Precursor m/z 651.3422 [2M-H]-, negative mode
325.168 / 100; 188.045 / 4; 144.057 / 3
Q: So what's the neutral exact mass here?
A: 326.1743
Q: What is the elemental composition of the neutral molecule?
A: C18H22N4O2
Q: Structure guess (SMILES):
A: c1ccc(-c2ncn[nH]2)cc1C(=O)N1CCOC2(CCCCC2)C1
Q: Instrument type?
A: Bruker timsTOF Pro 2
Q: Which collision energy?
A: 60 eV
Q: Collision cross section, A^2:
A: 247.4
